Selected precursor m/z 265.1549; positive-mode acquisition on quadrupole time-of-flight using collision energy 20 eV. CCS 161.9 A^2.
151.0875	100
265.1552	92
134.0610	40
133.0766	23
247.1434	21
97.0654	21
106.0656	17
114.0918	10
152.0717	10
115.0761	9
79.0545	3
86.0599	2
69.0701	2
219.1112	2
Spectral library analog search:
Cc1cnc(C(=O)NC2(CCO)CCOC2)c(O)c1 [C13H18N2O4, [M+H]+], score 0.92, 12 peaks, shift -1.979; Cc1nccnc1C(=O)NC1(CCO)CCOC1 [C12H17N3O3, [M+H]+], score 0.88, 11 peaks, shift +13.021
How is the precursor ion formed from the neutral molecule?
[M+H]+
neutral_monoisotopic_mass:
264.1474
Formula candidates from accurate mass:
C14H20N2O3 (+0.9 ppm), C12H22F2N2S (+1.7 ppm), C12H25O4P (-5.4 ppm), C13H25ClO3 (-6.1 ppm), C7H17FN8O2 (+6.7 ppm); 12 CHNOPSFCl formulas within 10 ppm
Suggest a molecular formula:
C14H20N2O3
Any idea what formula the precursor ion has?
C14H21N2O3+
Contained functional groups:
amide, alcohol, pyridine
What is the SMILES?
C(O)CC1(NC(=O)c2ccc(C)c(C)n2)CCOC1
